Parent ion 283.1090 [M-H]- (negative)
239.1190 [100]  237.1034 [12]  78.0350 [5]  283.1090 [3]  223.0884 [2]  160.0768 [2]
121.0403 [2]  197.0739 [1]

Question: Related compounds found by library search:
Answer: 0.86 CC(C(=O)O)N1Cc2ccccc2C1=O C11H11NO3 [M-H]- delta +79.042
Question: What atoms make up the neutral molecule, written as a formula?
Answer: C16H16N2O3
Question: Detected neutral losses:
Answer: CO2 (carbon dioxide) to 239.1190; CH2O2 (formic acid (or H2O + CO)) to 237.1034
Question: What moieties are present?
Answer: carboxylic acid, amide, benzene ring, pyridine
Question: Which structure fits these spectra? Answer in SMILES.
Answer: CC(C)(C(=O)O)c1ccc(NC(=O)c2ccncc2)cc1
Question: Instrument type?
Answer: Bruker timsTOF Pro 2
Question: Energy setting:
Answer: 20/40/60 eV combined
Question: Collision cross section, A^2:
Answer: 171.7
